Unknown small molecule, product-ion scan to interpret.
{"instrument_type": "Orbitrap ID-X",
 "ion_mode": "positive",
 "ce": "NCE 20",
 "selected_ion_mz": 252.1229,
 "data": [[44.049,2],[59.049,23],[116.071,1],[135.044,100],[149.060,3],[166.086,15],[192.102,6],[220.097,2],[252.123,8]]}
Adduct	[M+H]+
Neutral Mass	251.1158
Precursor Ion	C13H18NO4+
Fragments	192.102 C11H14NO2+, 166.086 C9H12NO2+, 135.044 C8H7O2+, 59.049 C3H7O+
Formula	C13H17NO4
Rdbe	6
Groups	carboxylic acid, amide, methoxy, benzene ring
Smiles	OC(=O)c1ccc(CN(C)C(=O)C(C)OC)cc1
